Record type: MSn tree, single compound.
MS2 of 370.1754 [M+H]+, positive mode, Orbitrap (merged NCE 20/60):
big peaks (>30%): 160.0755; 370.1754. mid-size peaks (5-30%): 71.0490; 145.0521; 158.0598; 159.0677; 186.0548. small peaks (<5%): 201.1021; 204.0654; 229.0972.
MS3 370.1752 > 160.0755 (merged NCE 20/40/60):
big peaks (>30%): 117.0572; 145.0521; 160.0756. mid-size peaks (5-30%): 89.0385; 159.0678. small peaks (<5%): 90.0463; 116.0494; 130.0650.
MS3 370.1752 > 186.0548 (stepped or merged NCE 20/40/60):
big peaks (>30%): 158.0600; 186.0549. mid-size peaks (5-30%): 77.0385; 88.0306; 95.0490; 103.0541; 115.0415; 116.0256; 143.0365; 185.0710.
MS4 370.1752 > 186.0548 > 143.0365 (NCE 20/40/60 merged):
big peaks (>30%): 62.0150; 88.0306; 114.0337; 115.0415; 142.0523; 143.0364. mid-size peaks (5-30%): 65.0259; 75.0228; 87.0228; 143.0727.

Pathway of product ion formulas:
C20H24N3O4+ -(C10H14N2O3)-> C10H10NO+
C20H24N3O4+ -(C9H16N2O2)-> C11H8NO2+ -(C2H3O)-> C9H5NO+
- Formula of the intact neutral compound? C20H23N3O4
- Which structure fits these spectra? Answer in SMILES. COc1ccc2nccc(C(=O)N3CCN(C(=O)C4CCCO4)CC3)c2c1
